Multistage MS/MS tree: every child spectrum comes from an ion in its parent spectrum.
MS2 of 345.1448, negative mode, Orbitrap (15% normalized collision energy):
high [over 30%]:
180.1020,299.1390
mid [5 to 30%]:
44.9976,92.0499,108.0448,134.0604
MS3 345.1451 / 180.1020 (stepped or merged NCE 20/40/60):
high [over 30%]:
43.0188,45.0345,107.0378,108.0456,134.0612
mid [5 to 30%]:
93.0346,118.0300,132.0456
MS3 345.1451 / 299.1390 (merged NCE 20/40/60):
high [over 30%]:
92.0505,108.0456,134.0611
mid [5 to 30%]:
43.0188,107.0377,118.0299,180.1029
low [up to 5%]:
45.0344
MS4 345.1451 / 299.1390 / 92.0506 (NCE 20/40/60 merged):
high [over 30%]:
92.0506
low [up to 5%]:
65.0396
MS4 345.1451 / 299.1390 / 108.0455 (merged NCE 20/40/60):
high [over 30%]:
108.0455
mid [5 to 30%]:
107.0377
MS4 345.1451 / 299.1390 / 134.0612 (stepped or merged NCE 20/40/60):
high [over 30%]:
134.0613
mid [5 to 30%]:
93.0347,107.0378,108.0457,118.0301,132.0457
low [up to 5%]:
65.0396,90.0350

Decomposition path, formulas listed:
C18H21N2O5-, minus C8H7NO3 gives C10H14NO2-
C18H21N2O5-, minus CH2O2 gives C17H19N2O3-, minus C11H13NO3 gives C6H6N-
C18H21N2O5-, minus CH2O2 gives C17H19N2O3-, minus C11H13NO2 gives C6H6NO-
C18H21N2O5-, minus CH2O2 gives C17H19N2O3-, minus C9H11NO2 gives C8H8NO-
{"adduct": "[M+HCOO]-", "formula": "C17H20N2O3", "smiles": "O=C(Nc1ccccc1)Nc1ccccc1OCCOCC", "name": "N-[2-(2-ethoxyethoxy)phenyl]-N'-phenylurea"}
